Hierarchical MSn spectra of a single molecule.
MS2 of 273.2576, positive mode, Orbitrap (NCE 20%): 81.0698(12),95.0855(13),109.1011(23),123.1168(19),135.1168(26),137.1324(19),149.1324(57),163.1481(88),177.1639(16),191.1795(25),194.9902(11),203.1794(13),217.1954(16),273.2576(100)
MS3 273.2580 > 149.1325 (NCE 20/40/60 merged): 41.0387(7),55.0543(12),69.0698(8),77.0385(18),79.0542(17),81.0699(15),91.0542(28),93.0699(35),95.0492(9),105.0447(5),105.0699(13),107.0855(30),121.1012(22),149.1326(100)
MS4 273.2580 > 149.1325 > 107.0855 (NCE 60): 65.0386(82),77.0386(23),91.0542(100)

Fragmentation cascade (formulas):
C20H33+ -(C9H16)-> C11H17+ -(C3H6)-> C8H11+
Q: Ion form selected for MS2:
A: [M+H-2H2O]+
Q: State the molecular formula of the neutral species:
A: C20H36O2
Q: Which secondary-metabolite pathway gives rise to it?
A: Terpenoids / Diterpenoids
Q: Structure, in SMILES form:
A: C=CC(C)(O)CCC1C(C)(O)CCC2C(C)(C)CCCC21C
Q: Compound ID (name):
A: Sclareol
